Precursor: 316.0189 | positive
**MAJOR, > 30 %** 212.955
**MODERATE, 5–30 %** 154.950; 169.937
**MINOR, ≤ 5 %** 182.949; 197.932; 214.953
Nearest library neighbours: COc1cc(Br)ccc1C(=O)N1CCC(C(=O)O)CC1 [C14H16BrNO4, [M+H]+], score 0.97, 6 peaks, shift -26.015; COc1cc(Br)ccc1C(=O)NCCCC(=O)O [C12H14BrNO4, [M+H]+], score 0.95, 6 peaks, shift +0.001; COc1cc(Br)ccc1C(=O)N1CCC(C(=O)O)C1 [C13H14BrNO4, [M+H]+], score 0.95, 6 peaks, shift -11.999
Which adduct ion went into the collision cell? [M+H]+
How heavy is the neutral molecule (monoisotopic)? 315.0106
Which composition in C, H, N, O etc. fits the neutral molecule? C12H14BrNO4
What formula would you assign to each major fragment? 212.955 C8H6BrO2+; 197.932 C7H3BrO2+; 169.937 C6H3BrO+; 154.950 C6H4Br+
If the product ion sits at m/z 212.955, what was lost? C4H9NO2
Assigned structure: COc1cc(Br)ccc1C(=O)NCC(C)C(=O)O
Instrument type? Bruker timsTOF Pro 2
Which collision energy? 40 eV
Collision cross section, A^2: 161.4
